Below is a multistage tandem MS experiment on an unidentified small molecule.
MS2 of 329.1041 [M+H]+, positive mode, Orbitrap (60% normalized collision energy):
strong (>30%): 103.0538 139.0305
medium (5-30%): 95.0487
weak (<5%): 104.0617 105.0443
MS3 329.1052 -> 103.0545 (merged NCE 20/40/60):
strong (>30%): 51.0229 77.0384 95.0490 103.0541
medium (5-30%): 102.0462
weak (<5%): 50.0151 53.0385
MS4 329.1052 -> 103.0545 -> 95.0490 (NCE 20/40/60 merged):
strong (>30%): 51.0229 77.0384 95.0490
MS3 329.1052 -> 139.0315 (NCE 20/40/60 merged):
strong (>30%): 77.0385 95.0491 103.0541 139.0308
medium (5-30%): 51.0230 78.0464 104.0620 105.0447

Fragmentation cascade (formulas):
C18H18ClN2O2+ -(C10H11ClN2O2)-> C8H7+
C18H18ClN2O2+ -(C10H10N2O2)-> C8H8Cl+
Question: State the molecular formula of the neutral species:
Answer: C18H17ClN2O2
Question: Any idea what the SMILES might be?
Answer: c1ccc(CCNC2CC(=O)N(c3ccccc3)C2=O)c(Cl)c1
